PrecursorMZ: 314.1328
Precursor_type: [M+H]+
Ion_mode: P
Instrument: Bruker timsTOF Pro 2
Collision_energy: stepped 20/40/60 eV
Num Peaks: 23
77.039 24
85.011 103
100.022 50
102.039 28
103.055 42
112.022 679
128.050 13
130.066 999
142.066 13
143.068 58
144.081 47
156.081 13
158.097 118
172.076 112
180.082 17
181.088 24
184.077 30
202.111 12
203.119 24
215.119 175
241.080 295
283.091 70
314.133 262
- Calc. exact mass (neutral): 313.1249
- Predicted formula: C17H19N3OS
- Which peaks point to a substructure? 130.066 = indolylmethyl (quinolinium); 77.039 = phenyl
- Connectivity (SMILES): Cc1ncsc1CN(C)C(=O)CCc1c[nH]c2ccccc12
